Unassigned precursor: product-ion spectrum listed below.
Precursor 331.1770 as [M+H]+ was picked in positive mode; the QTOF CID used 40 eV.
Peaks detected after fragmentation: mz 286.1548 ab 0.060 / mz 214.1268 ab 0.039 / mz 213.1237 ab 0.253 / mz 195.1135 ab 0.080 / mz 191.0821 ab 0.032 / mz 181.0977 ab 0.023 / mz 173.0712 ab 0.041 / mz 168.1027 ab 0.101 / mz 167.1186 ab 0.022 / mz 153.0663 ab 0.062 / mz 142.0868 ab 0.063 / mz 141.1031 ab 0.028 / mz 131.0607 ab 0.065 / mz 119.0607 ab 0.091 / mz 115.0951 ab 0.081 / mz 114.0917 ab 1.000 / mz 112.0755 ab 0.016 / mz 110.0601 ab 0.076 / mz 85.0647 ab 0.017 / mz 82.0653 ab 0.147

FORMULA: C17H22N4O3
SMILES: COCC1(C(N)=O)CCCN1C(=O)CCn1cnc2ccccc21
